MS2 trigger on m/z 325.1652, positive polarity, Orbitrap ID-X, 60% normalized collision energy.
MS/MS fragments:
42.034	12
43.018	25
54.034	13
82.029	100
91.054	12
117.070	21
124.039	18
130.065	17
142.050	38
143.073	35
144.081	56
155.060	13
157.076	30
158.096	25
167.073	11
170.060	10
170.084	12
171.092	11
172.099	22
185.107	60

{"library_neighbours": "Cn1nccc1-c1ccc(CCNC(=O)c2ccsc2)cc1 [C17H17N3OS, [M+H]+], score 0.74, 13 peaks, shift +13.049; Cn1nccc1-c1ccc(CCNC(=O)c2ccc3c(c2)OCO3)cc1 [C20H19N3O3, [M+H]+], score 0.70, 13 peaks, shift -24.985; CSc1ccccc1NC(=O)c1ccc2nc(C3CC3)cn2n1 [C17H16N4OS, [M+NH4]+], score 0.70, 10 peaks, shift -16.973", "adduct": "[M+H]+", "formula": "C18H20N4O2", "fragments": "185.107 C12H13N2+; 172.099 C11H12N2+; 157.076 C10H9N2+; 82.029 C4H4NO+; 43.018 C2H3O+", "diagnostic_ions": "91.054 = benzyl/tropylium", "smiles": "c1(C)onc(C)c1C(=O)NCCc1ccc(-c2cnn(C)c2)cc1", "name": "3,5-dimethyl-N-{2-[4-(1-methyl-1H-pyrazol-4-yl)phenyl]ethyl}-1,2-oxazole-4-carboxamide"}
